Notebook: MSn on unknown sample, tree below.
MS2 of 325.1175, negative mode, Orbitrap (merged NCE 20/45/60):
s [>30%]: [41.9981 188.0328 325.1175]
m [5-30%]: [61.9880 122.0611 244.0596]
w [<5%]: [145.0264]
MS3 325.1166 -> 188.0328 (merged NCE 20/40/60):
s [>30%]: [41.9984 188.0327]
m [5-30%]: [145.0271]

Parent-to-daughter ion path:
C16H16F3N2O2- -(C8H11NO)-> C8H5F3NO-
1. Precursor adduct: [M-H]-
2. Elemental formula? C16H17F3N2O2
3. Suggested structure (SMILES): Cn1cccc1C(O)CCNC(=O)c1cccc(C(F)(F)F)c1
